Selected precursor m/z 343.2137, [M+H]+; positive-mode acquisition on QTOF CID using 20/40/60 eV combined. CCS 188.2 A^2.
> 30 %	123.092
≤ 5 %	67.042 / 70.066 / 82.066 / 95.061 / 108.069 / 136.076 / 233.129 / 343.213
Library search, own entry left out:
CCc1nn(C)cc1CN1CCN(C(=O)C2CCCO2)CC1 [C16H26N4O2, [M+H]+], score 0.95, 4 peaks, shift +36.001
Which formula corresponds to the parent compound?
C19H26N4O2
Calculated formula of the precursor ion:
C19H27N4O2+
Propose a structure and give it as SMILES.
CCc1nn(C)cc1CN1CCCC1C(=O)Nc1ccc(OC)cc1
Name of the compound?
1-[(3-ethyl-1-methyl-1H-pyrazol-4-yl)methyl]-N-(4-methoxyphenyl)pyrrolidine-2-carboxamide
